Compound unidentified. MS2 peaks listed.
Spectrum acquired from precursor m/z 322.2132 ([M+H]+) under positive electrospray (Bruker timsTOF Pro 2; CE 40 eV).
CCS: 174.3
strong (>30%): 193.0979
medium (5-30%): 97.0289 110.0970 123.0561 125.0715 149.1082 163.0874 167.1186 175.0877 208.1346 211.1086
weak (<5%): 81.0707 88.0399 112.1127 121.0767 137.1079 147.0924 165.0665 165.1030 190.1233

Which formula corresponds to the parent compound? C17H27N3O3. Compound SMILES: CCn1ccnc1C1OCCC1C(=O)N(C)CC1(O)CCCC1.
